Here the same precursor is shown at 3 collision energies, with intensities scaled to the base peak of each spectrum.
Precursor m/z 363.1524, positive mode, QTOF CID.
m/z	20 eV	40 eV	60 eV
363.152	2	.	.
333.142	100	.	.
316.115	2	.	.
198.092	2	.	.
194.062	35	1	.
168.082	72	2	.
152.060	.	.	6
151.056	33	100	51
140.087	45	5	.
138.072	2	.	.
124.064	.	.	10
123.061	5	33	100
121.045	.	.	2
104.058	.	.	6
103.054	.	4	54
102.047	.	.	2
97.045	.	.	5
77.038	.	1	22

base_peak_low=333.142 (C18H19F2N2O2+); base_peak_high=123.061 (C8H8F+)
ADDUCT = [M+H]+
FORMULA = C19H20F2N2O3
SMILES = C(Cc1ccccc1F)NC(=O)NCCc1cc(F)cc2c1OCOC2
NAME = 3-[2-(6-fluoro-2,4-dihydro-1,3-benzodioxin-8-yl)ethyl]-1-[2-(2-fluorophenyl)ethyl]urea
